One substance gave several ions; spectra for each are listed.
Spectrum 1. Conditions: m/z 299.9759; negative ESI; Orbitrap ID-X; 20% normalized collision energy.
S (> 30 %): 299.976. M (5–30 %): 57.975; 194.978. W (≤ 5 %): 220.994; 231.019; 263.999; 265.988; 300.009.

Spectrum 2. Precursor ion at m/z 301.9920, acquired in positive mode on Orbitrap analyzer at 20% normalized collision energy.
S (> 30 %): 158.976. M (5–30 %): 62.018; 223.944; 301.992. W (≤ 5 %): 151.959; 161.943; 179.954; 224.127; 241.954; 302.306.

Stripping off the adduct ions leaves 300.9832 from 299.9759 as [M-H]-, 300.9847 from 301.9920 as [M+H]+.
FORMULA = C11H9Cl2N3OS
FRAGMENTS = from the [M+H]+ precursor, 158.976 C7H5Cl2+
SMILES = Cc1n[nH]c(SCc2ccc(Cl)cc2Cl)nc1=O
